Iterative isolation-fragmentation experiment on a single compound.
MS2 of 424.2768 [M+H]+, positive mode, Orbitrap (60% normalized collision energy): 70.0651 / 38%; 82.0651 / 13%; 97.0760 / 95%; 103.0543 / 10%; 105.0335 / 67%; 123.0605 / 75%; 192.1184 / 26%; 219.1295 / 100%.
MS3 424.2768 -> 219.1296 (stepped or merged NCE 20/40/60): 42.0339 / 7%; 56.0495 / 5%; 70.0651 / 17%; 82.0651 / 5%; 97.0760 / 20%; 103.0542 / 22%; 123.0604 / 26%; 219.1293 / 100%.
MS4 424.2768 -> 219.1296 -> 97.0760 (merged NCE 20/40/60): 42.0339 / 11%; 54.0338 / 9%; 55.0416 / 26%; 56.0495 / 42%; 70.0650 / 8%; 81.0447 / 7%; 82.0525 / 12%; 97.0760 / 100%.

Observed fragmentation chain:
C26H35FN3O+ -(C13H19NO)-> C13H16FN2+ -(C8H7F)-> C5H9N2+
FORMULA: C26H34FN3O
SMILES: CC(CN1CCN(CC(c2ccc(F)cc2)N2CCCC2)CC1)C(=O)c1ccccc1
NAME: 3-{4-[2-(4-fluorophenyl)-2-(1-pyrrolidinyl)ethyl]-1-piperazinyl}-2-methyl-1-phenyl-1-propanone
